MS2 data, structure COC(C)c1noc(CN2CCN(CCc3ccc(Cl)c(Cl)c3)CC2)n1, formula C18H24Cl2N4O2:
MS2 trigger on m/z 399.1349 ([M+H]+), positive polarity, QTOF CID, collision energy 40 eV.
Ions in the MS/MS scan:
ion at 70.066, 16 = C4H8N+; ion at 97.076, 3 = C5H9N2+; ion at 98.084, 19 = C5H10N2+;
ion at 111.092, 4 = C6H11N2+; ion at 112.099, 7 = C6H12N2+; ion at 137.016, 3 = C8H6Cl+;
ion at 137.108, 3; ion at 172.993, 37 = C8H7Cl2+; ion at 214.020, 3 = C10H10Cl2N+;
ion at 228.035, 87 = C11H12Cl2N+; ion at 271.077, 100 = C13H17Cl2N2+
Collision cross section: 190.2
